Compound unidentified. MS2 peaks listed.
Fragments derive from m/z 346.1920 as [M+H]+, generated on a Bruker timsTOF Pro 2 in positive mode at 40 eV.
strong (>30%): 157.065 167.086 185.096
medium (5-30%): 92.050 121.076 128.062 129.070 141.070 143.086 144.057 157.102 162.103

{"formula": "C22H23N3O", "rdbe": "13", "groups": "amide, nitrile, benzene ring, pyridine", "smiles": "c1ccnc(CN(CCC#N)C(=O)C2CC23CCCc2ccccc23)c1"}
